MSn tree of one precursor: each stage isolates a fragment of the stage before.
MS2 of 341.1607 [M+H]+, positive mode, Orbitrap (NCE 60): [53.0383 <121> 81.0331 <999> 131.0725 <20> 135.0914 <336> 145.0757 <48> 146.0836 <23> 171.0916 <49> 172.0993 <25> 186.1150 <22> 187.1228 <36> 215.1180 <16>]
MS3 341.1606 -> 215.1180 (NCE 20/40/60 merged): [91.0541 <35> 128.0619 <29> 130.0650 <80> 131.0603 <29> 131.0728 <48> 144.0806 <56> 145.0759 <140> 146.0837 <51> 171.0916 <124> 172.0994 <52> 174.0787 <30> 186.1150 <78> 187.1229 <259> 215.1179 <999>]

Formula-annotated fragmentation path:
C18H21N4O3+ -(C5H6N2O2)-> C13H15N2O+
- Deduce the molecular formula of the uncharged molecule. C18H20N4O3
- Inferred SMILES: c1c(C(=O)N(Cc2cc(C3CC3)n(C)n2)Cc2ccco2)noc1C
